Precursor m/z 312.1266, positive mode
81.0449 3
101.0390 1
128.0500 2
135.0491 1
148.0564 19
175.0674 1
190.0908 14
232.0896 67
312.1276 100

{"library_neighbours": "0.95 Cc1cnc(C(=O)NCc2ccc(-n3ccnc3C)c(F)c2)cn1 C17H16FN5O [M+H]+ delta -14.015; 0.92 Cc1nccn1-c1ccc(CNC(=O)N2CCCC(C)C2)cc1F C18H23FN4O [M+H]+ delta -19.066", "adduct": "[M+H]+", "candidate_formulas": "C18H18ClN3 (+1.3 ppm), C13H23F2NOS2 (+1.3 ppm), C16H14FN5O (+3.5 ppm), C12H19F2NO6 (+4.1 ppm), C11H21NO9 (-7.4 ppm); 35 CHNOPSFCl formulas within 10 ppm", "formula": "C16H14FN5O", "fragments": "232.0896 C12H11FN3O+; 190.0908 C11H11FN2+; 81.0449 C4H5N2+", "smiles": "Cc1nccn1-c1ccc(CNC(=O)c2ncccn2)cc1F", "instrument": "Bruker timsTOF Pro 2", "collision_energy": "20/40/60 eV combined", "ccs": "178.4"}
